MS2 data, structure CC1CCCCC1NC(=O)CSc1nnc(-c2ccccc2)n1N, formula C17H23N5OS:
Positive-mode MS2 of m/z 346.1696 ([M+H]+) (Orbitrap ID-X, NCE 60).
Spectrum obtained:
faint [up to 5%]:
95.0852
moderate [5 to 30%]:
55.0541; 58.0285; 58.0652; 90.0005; 103.0542; 104.0494; 105.0333; 159.0554; 161.0821; 192.0466; 193.0547; 205.0546; 233.0496
intense [over 30%]:
86.0965; 131.0602
